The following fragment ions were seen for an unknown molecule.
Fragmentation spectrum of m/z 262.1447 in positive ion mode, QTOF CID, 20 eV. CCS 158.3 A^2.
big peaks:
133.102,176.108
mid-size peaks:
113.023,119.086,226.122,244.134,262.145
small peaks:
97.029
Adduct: [M+H]+
Formula: C15H19NO3
Name: 1-{[2-(2,4-dimethylphenyl)ethyl]carbamoyl}cyclopropane-1-carboxylic acid
Smiles: Cc1ccc(CCNC(=O)C2(C(=O)O)CC2)c(C)c1
